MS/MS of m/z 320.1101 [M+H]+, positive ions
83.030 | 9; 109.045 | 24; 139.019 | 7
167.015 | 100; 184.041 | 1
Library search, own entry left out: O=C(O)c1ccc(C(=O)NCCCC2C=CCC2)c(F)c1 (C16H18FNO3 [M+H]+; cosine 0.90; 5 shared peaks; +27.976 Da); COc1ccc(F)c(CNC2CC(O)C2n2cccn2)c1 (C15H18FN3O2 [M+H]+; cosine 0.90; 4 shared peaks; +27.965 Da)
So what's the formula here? C17H15F2NO3
double_bond_equivalents: 10
Substructures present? carboxylic acid, amide, benzene ring, aryl fluoride
Which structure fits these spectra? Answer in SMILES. c1(C(=O)NCCCc2cccc(F)c2)ccc(C(=O)O)cc1F
MS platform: Bruker timsTOF Pro 2
Energy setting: 40 eV
Collision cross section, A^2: 167.9
